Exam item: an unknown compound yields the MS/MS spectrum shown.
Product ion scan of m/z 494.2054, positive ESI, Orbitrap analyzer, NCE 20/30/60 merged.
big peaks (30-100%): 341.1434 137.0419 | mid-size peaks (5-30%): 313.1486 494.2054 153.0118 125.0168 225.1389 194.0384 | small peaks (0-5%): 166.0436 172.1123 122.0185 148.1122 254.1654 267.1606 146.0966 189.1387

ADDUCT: [M+H]+
FORMULA: C26H31N5OS2
SMILES: CSc1ccc(CNC(=O)CSc2nccc(N3CCN(c4cc(C)ccc4C)CC3)n2)cc1
